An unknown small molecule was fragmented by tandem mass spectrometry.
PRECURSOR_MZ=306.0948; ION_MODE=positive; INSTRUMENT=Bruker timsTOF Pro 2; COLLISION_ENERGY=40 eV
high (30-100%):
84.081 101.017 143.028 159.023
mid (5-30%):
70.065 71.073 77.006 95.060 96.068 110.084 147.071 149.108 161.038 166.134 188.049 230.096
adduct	[M+H]+
formula	C11H19N3O3S2
smiles	Cc1nc(S(=O)(=O)N2CCS(=O)C(C)(C)C2)cn1C
name	4-[(1,2-dimethyl-1H-imidazol-4-yl)sulfonyl]-2,2-dimethyl-1lambda4-thiomorpholin-1-one
